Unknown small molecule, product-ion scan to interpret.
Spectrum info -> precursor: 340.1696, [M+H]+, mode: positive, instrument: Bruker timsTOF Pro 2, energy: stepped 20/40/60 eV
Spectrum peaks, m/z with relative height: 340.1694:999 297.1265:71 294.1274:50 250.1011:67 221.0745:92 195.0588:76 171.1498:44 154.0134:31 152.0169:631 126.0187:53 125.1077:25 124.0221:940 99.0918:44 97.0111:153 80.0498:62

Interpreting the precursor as [M+H]+ gives M = 340.1696 - 1.0073, i.e. 339.1623 Da.
Within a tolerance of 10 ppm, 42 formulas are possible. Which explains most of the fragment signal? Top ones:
C16H25N3O3S +1.9 ppm, 99%
C10H26N7O2PS +5.0 ppm, 66%
C14H22FN7S -5.4 ppm, 64%
C9H22FN9O2S +6.5 ppm, 66%
C14H24F3N3OS +9.2 ppm, 63%
Most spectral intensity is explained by C16H25N3O3S; it sits at +1.9 ppm with RDBE 6.
Explained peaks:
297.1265 C14H21N2O3S+, loss of C2H5N
294.1274 C14H20N3O2S+, loss of ethanol (C2H6O)
250.1011 C12H16N3OS+, loss of C4H10O2
221.0745 C11H13N2OS+, loss of C5H13NO2
195.0588 C9H11N2OS+, loss of C7H15NO2
152.0169 C7H6NOS+, loss of C9H20N2O2
124.0221 C6H6NS+, loss of C10H20N2O3
99.0918 C5H11N2+, loss of C11H15NO3S
80.0498 C5H6N+, loss of C11H20N2O3S
Substructures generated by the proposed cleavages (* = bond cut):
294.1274 *CC(O)CN1CCN(C(=O)c2cnc(C3CC3)s2)CC1
250.1011 *CN1CCN(C(=O)c2cnc(C3CC3)s2)CC1
221.0745 *CCN(CC*)C(=O)c1cnc(C2CC2)s1
152.0169 *C(=O)c1cnc(C2CC2)s1
Output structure CCOCC(O)CN1CCN(C(=O)c2cnc(C3CC3)s2)CC1, formula C16H25N3O3S.
